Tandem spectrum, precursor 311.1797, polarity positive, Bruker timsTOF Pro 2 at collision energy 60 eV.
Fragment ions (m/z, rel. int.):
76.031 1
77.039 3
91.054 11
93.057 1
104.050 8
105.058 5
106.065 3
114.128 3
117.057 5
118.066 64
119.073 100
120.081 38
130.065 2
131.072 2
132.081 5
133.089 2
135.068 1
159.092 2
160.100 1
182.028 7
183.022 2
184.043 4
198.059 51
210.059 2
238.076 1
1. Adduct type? [M+H]+
2. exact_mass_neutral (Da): 310.1715
3. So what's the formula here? C16H26N2O2S
4. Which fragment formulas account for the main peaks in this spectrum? 198.059 C9H12NO2S+, 182.028 C8H8NO2S+, 132.081 C9H10N+, 120.081 C8H10N+, 119.073 C8H9N+, 118.066 C8H8N+, 105.058 C7H7N+, 104.050 C7H6N+
5. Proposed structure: CC(C)CCN1CCN(c2ccc(S(C)(=O)=O)cc2)CC1
